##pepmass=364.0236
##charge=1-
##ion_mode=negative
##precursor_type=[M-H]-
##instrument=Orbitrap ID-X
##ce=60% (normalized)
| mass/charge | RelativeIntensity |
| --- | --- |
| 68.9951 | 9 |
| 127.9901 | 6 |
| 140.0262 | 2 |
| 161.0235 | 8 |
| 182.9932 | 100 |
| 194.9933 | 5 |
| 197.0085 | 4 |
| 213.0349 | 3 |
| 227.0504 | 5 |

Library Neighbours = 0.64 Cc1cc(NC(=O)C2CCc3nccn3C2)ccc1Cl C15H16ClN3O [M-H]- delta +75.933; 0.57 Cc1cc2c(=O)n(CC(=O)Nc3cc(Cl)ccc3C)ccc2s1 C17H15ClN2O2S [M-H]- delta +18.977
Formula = C14H12Cl2F3N3O
Fragments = 194.9933 C6H3ClF3N2-, 68.9951 CF3-
Rdbe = 8
Name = N-(2-chloro-3-methylphenyl)-2-[4-chloro-5-methyl-3-(trifluoromethyl)-1H-pyrazol-1-yl]acetamide
Smiles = Cc1cccc(NC(=O)Cn2nc(C(F)(F)F)c(Cl)c2C)c1Cl
